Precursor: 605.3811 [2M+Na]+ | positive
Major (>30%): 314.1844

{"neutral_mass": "291.1947", "formula": "C16H25N3O2", "fragments": "314.1844 C16H25N3NaO2+", "rdbe": "6", "instrument": "Bruker timsTOF Pro 2", "collision_energy": "20 eV", "ccs": "246.3"}
